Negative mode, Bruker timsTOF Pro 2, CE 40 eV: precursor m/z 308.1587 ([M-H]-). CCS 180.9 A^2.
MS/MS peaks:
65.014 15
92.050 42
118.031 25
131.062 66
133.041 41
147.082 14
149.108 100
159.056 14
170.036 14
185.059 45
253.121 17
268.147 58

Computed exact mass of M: 309.1653. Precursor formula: C16H20F2N3O-. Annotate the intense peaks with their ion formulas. 268.147 C16H18N3O-, 185.059 C10H7N3O-, 149.108 C9H13N2-, 131.062 C8H7N2-, 92.050 C6H6N-. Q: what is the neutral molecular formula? C16H21F2N3O. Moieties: amide; piperidine; pyrrolidine; pyrazole. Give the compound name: 3-(3-cyclohexyl-1H-pyrazole-5-carbonyl)-1-(difluoromethyl)-3-azabicyclo[3.1.0]hexane. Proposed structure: O=C(c1cc(C2CCCCC2)n[nH]1)N1CC2CC2(C(F)F)C1.
